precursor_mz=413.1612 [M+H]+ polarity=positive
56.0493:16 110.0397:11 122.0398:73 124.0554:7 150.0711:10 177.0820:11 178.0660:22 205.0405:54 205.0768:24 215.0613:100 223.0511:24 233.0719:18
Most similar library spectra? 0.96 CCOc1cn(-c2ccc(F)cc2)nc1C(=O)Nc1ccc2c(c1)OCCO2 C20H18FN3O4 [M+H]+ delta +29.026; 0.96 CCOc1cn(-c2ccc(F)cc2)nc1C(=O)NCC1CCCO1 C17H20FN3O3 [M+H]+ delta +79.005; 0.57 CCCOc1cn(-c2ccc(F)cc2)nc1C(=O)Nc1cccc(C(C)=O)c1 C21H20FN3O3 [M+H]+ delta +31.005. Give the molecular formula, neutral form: C21H21FN4O4. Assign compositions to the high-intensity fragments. 233.0719 C12H10FN2O2+; 215.0613 C12H8FN2O+; 205.0768 C11H10FN2O+; 205.0405 C10H6FN2O2+; 177.0820 C10H10FN2+; 56.0493 C3H6N+. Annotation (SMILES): O=C(c1nn(-c2ccc(F)cc2)cc1OCC)N1CCN(C(=O)c2ccco2)CC1. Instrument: Orbitrap ID-X. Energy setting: NCE 60%.
